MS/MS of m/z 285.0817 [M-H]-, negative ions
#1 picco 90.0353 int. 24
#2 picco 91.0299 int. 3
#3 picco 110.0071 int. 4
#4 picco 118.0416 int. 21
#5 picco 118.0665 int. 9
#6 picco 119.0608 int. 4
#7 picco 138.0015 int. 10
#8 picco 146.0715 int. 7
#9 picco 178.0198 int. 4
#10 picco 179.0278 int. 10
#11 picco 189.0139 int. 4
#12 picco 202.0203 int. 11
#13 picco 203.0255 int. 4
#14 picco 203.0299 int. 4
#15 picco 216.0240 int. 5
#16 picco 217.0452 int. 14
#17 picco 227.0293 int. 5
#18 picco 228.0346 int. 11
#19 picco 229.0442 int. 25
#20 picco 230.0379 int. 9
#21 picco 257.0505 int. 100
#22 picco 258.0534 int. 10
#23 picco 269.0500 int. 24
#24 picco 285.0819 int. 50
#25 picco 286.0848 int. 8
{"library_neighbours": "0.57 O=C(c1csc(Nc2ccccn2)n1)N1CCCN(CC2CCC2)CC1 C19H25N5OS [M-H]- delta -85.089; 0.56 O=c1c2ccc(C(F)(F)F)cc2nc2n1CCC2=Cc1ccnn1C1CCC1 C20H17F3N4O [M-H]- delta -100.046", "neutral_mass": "286.0888", "formula": "C14H14N4OS", "fragments": "269.0500 C13H9N4OS-; 257.0505 C12H9N4OS-; 179.0278 C8H7N2OS-; 119.0608 C7H7N2-; 90.0353 C6H4N-", "groups": "thiophene; pyrazole; pyrimidine", "smiles": "c1(=O)nc(C=Cc2ccnn2CC)[nH]c2scc(C)c12", "name": "2-[2-(1-ethyl-1H-pyrazol-5-yl)ethenyl]-5-methyl-1H,4H-thieno[2,3-d]pyrimidin-4-one", "instrument": "Bruker timsTOF Pro 2", "collision_energy": "40 eV", "ccs": "172.2"}
